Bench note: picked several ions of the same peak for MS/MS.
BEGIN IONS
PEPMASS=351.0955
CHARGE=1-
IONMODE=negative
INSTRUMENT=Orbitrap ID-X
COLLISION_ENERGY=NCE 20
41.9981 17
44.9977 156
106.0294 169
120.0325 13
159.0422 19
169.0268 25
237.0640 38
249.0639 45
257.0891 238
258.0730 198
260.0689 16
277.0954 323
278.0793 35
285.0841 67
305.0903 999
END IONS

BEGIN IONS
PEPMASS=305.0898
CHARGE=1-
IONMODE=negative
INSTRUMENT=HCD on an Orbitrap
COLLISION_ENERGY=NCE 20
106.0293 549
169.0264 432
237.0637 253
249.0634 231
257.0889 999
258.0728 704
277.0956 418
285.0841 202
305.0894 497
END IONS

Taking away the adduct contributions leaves 306.0973 from 351.0955 as [M+HCOO]-, 306.0971 from 305.0898 as [M-H]-.
Formula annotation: C16H13F3N2O
Major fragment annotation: from the [M+HCOO]- precursor, 305.0903 C16H12F3N2O-, 277.0954 C15H12F3N2-, 258.0730 C15H10F2NO-, 257.0891 C15H11F2N2-, 106.0294 C6H4NO-
Proposed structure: N#CC1(CC(=O)NCC#Cc2ccc(C(F)(F)F)cc2)CC1
